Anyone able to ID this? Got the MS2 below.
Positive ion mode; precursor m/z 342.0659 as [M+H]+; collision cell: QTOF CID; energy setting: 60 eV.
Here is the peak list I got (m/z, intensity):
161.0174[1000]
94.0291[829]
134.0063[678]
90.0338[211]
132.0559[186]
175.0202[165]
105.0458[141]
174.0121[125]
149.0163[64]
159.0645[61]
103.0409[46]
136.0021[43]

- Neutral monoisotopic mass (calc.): 341.0583
- What's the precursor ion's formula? C15H12N5O3S+
- Fragmentation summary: 174.0121 C8H4N3S+, 136.0021 C6H2NO3+, 94.0291 C5H4NO+
- m/z 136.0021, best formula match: C6H2NO3+
- Anyone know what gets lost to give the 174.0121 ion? C7H8N2O3
- Formula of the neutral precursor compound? C15H11N5O3S
- How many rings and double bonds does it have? 13
- Functional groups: amide; imide; thioether; benzene ring; furan; imidazole
- Annotation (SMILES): c1ccc2nc3[nH]nc(SCC(=O)NC(=O)c4ccco4)n3c2c1
